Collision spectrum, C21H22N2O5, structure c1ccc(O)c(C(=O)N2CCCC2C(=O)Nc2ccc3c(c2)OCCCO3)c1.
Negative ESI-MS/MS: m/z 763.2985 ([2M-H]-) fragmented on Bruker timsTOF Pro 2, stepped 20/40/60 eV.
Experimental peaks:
**TALL (over 30%)** 381.1443
**MEDIUM (5 to 30%)** 144.0463, 190.0893, 261.1267
**SHORT (up to 5%)** 172.0757, 172.0822, 231.1133
